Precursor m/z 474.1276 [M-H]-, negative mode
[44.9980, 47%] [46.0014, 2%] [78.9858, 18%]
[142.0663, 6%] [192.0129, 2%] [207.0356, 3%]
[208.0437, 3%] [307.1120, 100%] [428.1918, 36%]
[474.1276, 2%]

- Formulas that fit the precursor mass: C23H26ClN3O4S (+3.4 ppm), C20H30ClN3O4S2 (-3.7 ppm), C19H16F3N9O3 (+4.3 ppm), C21H22FN5O5S (+4.9 ppm); 168 CHNOPSFCl formulas within 5 ppm
- Best-fit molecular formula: C23H26ClN3O4S
- Which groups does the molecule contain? amide, sulfone, benzene ring, indole, aryl chloride
- Can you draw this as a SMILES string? CCN(CC)C(=O)Cn1cc(S(=O)(=O)CC(=O)NCc2ccccc2Cl)c2ccccc21
- MS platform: Orbitrap ID-X
- Which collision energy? 20% (normalized)
